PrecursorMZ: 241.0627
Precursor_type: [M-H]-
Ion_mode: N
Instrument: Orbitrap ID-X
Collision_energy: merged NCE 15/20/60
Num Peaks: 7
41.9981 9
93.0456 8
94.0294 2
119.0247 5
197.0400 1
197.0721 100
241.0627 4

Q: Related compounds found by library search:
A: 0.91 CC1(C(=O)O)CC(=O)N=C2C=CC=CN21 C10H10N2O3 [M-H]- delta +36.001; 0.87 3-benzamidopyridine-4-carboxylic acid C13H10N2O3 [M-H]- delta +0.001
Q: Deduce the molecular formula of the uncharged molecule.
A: C13H10N2O3
Q: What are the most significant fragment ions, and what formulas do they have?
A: 197.0721 C12H9N2O-, 93.0456 C5H5N2-, 41.9981 CNO-
Q: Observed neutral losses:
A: CO2 (carbon dioxide) to 197.0721
Q: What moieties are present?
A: carboxylic acid; amide; benzene ring; pyridine
Q: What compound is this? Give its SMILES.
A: O=C(O)c1ccccc1C(=O)Nc1ccccn1
